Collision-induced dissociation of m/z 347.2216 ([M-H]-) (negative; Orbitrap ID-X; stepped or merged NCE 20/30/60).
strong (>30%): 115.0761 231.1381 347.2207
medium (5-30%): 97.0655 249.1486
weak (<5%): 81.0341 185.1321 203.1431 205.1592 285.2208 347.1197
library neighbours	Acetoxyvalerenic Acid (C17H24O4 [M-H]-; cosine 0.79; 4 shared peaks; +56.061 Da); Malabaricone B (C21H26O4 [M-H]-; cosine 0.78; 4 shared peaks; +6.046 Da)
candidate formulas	C22H33FS (+0.5 ppm), C19H34F2OS (-2.8 ppm), C21H32O4 (-3.4 ppm), C19H31F3O2 (+3.6 ppm); 8 CHNOPSFCl formulas within 5 ppm
formula	C21H32O4
class	Lipids and lipid-like molecules > Prenol lipids > Sesquiterpenoids
groups	carboxylic acid, ester
smiles	O(C(=O)CC(C)CC)C1CC(C(=C)C(=O)O)CC2C(=C)CCCC12C
